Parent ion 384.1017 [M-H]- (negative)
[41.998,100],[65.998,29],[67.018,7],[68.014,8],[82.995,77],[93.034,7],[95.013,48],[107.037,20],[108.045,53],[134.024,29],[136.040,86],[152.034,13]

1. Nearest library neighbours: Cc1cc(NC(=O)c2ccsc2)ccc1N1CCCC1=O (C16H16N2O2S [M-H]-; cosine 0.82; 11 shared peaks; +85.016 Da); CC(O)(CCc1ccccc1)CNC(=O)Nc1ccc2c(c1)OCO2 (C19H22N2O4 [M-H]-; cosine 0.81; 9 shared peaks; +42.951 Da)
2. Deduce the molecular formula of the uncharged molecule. C19H19N3O4S
3. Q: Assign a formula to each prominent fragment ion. 152.034 C7H6NO3-, 136.040 C7H6NO2-, 134.024 C7H4NO2-, 108.045 C6H6NO-, 107.037 C6H5NO-, 82.995 C4H3S-, 68.014 C3H2NO-, 41.998 CNO-
4. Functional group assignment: amide; urea; benzene ring; piperidine; pyrrolidine; thiophene
5. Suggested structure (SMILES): O=C(NC1CC2CC1N(C(=O)Nc1ccc3c(c1)OCO3)C2)c1cccs1
6. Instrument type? Orbitrap ID-X
7. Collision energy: 60% (normalized)
